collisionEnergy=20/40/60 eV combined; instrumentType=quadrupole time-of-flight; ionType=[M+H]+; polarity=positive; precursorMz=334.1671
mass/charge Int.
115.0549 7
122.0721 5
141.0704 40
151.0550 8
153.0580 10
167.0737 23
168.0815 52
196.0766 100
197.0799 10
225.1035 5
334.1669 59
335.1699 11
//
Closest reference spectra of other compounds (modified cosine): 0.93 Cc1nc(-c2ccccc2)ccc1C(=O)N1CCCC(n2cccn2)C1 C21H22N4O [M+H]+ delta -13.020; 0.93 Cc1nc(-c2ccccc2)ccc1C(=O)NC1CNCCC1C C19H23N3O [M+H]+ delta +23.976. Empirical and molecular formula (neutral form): C19H19N5O. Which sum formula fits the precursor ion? C19H20N5O+. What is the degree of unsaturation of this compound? 13. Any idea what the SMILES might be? c1ccccc1-c1ccc(C(=O)NCc2nnc3n2CCC3)c(C)n1.
